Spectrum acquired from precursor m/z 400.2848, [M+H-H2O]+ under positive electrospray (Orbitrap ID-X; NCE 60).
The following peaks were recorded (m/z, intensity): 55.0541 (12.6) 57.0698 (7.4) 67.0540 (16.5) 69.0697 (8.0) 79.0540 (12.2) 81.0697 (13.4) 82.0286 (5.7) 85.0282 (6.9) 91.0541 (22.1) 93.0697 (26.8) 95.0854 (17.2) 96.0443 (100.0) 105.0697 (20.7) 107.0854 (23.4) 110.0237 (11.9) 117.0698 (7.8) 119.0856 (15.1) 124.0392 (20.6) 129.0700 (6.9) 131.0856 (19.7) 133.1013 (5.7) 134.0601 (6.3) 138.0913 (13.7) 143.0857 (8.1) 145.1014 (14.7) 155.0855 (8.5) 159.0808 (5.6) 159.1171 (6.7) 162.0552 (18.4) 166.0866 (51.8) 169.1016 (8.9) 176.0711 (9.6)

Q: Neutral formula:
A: C25H39NO4
Q: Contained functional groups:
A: lactam, ketone, alcohol, methoxy
Q: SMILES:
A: C1(=O)NC(CC(C)C)C2C(C)C(C)=CC3C=C(C)CCCC(O)C(OC)CC(=O)C132
